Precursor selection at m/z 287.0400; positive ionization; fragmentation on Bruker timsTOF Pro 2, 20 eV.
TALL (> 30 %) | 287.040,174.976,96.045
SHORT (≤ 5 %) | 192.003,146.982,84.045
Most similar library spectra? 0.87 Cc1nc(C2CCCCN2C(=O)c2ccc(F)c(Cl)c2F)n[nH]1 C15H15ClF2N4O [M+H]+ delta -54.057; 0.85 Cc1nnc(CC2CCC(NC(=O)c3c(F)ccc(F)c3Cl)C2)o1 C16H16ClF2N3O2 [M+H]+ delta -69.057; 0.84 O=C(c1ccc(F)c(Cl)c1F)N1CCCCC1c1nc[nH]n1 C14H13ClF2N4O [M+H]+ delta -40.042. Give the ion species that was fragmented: [M+H]+. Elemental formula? C12H9ClF2N2O2. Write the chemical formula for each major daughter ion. 174.976 C7H2ClF2O+; 96.045 C5H6NO+. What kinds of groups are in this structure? amide, benzene ring, aryl fluoride, aryl chloride. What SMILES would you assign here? Cc1cnc(CNC(=O)c2cc(F)c(F)cc2Cl)o1. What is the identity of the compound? 2-chloro-4,5-difluoro-N-[(5-methyl-1,3-oxazol-2-yl)methyl]benzamide.
